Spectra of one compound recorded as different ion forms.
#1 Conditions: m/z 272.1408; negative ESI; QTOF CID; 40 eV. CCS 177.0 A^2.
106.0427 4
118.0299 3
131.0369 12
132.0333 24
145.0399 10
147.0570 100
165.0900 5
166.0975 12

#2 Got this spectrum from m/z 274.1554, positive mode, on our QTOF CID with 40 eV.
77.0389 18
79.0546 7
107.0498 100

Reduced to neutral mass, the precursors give 273.1481 from 272.1408 as [M-H]-; 273.1481 from 274.1554 as [M+H]+.
formula: C15H19N3O2
fragments: from the [M-H]- precursor, 166.0975 C8H12N3O-, 147.0570 C8H7N2O-, 132.0333 C7H4N2O-, 106.0427 C5H4N3-
smiles: Oc1cccc(CNc2nnc(C3CCCCC3)o2)c1
